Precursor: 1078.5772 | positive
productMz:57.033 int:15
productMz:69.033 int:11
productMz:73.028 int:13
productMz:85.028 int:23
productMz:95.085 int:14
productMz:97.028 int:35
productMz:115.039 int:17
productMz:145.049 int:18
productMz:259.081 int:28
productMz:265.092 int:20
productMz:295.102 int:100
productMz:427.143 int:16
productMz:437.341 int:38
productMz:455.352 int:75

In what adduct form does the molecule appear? [M+NH4]+. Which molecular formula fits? C52H84O22. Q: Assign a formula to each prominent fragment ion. 455.352 C30H47O3+; 437.341 C30H45O2+; 295.102 C11H19O9+; 265.092 C10H17O8+; 259.081 C11H15O7+; 145.049 C6H9O4+; 97.028 C5H5O2+; 85.028 C4H5O2+. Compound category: Lipids and lipid-like molecules > Prenol lipids. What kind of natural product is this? Terpenoids / Triterpenoids. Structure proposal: CC1(C=O)CCC23COC4(CCC5C6(C)CCC(OC7OCC(OC8OC(CO)C(O)C(O)C8OC8OCC(O)C(O)C8O)C(O)C7OC7OC(CO)C(O)C(O)C7O)C(C)(C)C6CCC5(C)C4(C)CC2O)C3C1. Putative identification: Ardisiacrispin A. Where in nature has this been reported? Cyclamen coum, Ardisia crenata, Cyclamen repandum and others. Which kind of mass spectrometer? Orbitrap ID-X, MSn scans merged into one pseudo-MS2. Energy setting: NCE 15/20/40/60 merged.
